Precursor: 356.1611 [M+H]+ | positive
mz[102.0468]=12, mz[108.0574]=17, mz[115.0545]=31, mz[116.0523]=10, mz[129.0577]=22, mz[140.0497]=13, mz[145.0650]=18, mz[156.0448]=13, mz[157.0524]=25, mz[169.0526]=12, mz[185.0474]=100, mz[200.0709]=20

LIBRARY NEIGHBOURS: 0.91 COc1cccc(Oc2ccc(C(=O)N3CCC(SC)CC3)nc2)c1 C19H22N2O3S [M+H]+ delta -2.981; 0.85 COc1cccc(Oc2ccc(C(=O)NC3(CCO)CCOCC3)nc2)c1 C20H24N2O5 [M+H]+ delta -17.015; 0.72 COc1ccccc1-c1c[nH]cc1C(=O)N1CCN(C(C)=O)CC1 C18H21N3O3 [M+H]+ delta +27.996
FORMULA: C19H21N3O4
FRAGMENTS: 200.0709 C12H10NO2+; 185.0474 C11H7NO2+; 157.0524 C10H7NO+
GROUPS: amide, lactam, methoxy, benzene ring, pyridine
SMILES: COc1cccc(Oc2ccc(C(=O)NC3CCC(=O)NC3C)nc2)c1
INSTRUMENT: Bruker timsTOF Pro 2
COLLISION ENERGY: 60 eV
CCS: 192.9
